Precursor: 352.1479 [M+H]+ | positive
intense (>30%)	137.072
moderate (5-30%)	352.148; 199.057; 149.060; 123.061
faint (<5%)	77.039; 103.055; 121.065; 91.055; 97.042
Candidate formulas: C17H19F2N3O3 (+3.3 ppm), C13H25ClF3NO4 (-5.1 ppm), C9H23F2N5O5S (+5.2 ppm); 63 CHNOPSFCl formulas within 10 ppm. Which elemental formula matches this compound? C17H19F2N3O3. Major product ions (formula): 199.057 C10H9F2O2+. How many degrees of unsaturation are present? 9. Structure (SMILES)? C(NC(=O)c1cc(C)c(OC(F)F)c(C)c1)c1cc2n(n1)CCCO2. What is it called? 4-(difluoromethoxy)-3,5-dimethyl-N-({5H,6H,7H-pyrazolo[3,2-b][1,3]oxazin-2-yl}methyl)benzamide. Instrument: Bruker timsTOF Pro 2. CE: stepped 20/40/60 eV.
